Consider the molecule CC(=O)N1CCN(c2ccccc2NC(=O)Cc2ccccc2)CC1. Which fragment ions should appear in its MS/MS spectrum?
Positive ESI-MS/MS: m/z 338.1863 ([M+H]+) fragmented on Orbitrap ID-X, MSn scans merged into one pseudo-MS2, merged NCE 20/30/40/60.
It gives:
strong (>30%): 338.186 91.054 220.144
medium (5-30%): 178.134 229.121 112.076 135.091 146.084 65.038 202.134 107.060 43.018 133.076 177.102 93.057 161.107
